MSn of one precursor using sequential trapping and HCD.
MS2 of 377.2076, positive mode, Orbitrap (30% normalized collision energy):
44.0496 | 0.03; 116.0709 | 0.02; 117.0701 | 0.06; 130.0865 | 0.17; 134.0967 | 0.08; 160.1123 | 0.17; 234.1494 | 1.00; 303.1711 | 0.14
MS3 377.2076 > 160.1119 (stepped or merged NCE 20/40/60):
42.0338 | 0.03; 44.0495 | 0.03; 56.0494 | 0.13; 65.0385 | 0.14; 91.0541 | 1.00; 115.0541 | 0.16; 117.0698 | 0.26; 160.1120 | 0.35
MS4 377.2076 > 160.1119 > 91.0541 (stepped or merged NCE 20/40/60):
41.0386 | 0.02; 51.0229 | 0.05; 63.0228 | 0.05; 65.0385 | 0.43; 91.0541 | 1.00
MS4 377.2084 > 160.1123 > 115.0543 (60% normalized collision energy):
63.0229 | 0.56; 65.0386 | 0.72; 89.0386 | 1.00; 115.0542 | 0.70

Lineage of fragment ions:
C20H29N2O5+ -(C9H15NO5)-> C11H14N+ -(C4H7N)-> C7H7+
C20H29N2O5+ -(C9H15NO5)-> C11H14N+ -(C2H7N)-> C9H7+
{"adduct": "[M+H]+", "formula": "C20H28N2O5", "class": "Carboxylic acids and derivatives / Amino acids, peptides, and analogues", "name": "enalapril", "smiles": "CCOC(=O)C(CCc1ccccc1)NC(C)C(=O)N1CCCC1C(=O)O"}
